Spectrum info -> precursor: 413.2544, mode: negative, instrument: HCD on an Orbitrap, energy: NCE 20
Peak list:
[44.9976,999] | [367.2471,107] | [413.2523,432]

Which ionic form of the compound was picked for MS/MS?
[M+HCOO]-
What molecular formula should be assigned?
C21H36O5
Functional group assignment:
alcohol, steroid-type tetracycle
Inferred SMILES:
CC12CCC(O)CC1CCC1C2C(O)CC2(C)C1CCC2(O)C(O)CO
Molecule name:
Cortol
